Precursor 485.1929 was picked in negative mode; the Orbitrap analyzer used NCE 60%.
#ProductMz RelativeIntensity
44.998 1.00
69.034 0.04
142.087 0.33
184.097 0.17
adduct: [M+HCOO]-
neutral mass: 440.1947
formula: C24H28N2O6
rdbe: 12
smiles: COCCCNC(=O)C1CCC(=O)N(c2ccc3c(c2)OCO3)C1c1ccc(OC)cc1
name: 1-(2H-1,3-BENZODIOXOL-5-YL)-2-(4-METHOXYPHENYL)-N-(3-METHOXYPROPYL)-6-OXOPIPERIDINE-3-CARBOXAMIDE
